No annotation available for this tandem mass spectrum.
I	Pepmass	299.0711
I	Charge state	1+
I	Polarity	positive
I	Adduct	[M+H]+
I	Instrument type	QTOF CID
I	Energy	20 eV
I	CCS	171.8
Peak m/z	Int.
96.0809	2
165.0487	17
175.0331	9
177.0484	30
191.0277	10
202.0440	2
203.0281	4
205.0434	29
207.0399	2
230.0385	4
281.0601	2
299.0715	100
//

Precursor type [M+H]+; M(neutral) = 299.0711 - 1.0073 = 298.0638 Da.
Accurate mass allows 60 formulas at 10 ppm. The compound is C13H10N6OS (+0.5 ppm, 12 rings plus double bonds).
Major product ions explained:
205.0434 C10H9N2OS+, loss of C3H2N4
191.0277 C9H7N2OS+, loss of C4H4N4
177.0484 C9H9N2S+, loss of C4H2N4O
175.0331 C9H7N2S+, loss of C4H4N4O
165.0487 C8H9N2S+, loss of C5H2N4O
We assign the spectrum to 2-(3-cyano-1H-1,2,4-triazol-1-yl)-N-(6-methyl-1,3-benzothiazol-2-yl)acetamide, formula C13H10N6OS, SMILES Cc1ccc2nc(NC(=O)Cn3cnc(C#N)n3)sc2c1.
